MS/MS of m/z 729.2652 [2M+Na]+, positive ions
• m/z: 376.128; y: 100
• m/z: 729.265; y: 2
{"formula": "C19H19N3O4", "fragments": "376.128 C19H19N3NaO4+", "instrument": "Bruker timsTOF Pro 2", "collision_energy": "20 eV", "ccs": "263.9"}
